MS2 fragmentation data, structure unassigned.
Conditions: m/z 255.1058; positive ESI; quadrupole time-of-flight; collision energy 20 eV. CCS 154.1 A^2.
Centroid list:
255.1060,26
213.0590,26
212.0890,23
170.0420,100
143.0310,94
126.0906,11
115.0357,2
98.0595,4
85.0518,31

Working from [M+H]+: M = 255.1058 - 1.0073 = 254.0985 Da.
Searched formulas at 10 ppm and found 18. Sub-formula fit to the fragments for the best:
C8H13F3N4O2 -2.1 ppm, 100%
C11H12F2N4O +2.4 ppm, 100%
C14H11FN4 +6.9 ppm, 99%
C11H12F2N4O and C8H13F3N4O2 tie on the fragments. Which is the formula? C11H12F2N4O (+2.4 ppm, RDBE 7).
Fragment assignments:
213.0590 C8H7F2N4O+, loss of propene (C3H6)
143.0310 C7H5F2O+, loss of C4H8N4
85.0518 C2H5N4+, loss of C9H8F2O
Bond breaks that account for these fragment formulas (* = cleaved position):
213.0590 *n1nnnc1COc1cc(F)ccc1F
143.0310 *COc1cc(F)ccc1F
Structure: CCCn1nnnc1COc1cc(F)ccc1F (C11H12F2N4O).
